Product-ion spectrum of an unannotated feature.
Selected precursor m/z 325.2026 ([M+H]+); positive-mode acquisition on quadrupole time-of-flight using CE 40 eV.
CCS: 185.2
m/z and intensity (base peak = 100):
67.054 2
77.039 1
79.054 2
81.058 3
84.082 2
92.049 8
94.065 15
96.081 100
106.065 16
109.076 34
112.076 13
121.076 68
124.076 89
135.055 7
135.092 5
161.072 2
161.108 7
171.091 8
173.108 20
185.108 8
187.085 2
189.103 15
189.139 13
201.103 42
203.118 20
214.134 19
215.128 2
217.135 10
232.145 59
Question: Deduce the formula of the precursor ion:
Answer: C19H25N4O+
Question: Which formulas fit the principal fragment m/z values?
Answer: 124.076 C7H10NO+, 121.076 C7H9N2+, 96.081 C6H10N+
Question: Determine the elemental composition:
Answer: C19H24N4O
Question: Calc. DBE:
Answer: 10
Question: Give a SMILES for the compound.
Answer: Cc1ccc(NC(=O)C2CCN(CCc3ccncc3)CC2)nc1
Question: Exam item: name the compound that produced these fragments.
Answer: N-(5-methylpyridin-2-yl)-1-[2-(pyridin-4-yl)ethyl]piperidine-4-carboxamide
